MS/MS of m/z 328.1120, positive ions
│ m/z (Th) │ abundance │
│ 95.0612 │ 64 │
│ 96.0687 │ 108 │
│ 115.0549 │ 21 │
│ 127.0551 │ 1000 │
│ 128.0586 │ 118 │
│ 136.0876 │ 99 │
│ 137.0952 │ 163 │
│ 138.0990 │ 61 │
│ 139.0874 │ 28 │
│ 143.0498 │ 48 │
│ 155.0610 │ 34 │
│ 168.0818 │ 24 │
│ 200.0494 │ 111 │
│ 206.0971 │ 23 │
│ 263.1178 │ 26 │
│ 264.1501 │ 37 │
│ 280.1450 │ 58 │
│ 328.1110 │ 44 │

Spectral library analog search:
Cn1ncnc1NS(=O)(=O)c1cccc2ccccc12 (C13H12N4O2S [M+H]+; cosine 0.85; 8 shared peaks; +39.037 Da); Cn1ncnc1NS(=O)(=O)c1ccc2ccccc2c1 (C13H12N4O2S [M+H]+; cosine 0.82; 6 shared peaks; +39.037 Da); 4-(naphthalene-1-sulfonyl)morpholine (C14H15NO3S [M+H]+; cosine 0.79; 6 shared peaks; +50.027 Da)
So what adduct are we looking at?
[M+H]+
Which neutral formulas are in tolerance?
C8H19FN7O2PS (+1.4 ppm), C17H17N3O2S (+1.8 ppm), C9H21N5O4S2 (+3.8 ppm), C14H13N7O3 (-10.0 ppm); 57 CHNOPSFCl formulas within 10 ppm
Composition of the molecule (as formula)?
C17H17N3O2S
Major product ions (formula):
136.0876 C7H10N3+, 127.0551 C10H7+, 95.0612 C5H7N2+
Annotated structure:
CCc1cc(NS(=O)(=O)c2cccc3ccccc23)nc(C)n1
Instrument:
Bruker timsTOF Pro 2
Collision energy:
40 eV
CCS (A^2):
177.8
